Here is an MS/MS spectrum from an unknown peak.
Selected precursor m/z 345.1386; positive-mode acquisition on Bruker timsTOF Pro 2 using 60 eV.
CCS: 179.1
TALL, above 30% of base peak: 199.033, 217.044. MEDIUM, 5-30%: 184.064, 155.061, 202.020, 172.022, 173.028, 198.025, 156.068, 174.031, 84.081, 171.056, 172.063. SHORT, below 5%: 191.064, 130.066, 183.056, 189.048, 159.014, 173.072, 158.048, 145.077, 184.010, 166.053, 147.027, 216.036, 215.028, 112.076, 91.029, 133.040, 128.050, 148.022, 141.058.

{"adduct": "[M+H]+", "formula": "C17H20N4O2S", "smiles": "n1cccc(NC(=O)N2CCCC(C(N)=O)C2)c1-c1csc(C)c1", "name": "N1-[2-(5-methylthiophen-3-yl)pyridin-3-yl]piperidine-1,3-dicarboxamide"}
